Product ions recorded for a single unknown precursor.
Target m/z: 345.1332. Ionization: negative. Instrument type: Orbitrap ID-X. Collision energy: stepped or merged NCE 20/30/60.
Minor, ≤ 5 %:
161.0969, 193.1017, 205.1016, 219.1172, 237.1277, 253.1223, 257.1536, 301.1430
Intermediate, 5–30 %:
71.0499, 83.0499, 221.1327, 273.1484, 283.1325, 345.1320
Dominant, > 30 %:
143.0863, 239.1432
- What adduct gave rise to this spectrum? [M-H]-
- Assign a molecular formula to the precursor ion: C19H21O6-
- Major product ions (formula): 239.1432 C17H19O-, 221.1327 C17H17-, 143.0863 C11H11-
- Assign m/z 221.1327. C17H17-
- What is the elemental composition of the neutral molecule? C19H22O6
- Substructures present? carboxylic acid, lactone, alcohol
- SMILES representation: C=C1CC23CC1(O)CCC2C1=CC2OC(=O)C(C)(C2O)C1C3C(=O)O
- Name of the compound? Gibberellic Acid 3-Isolactone
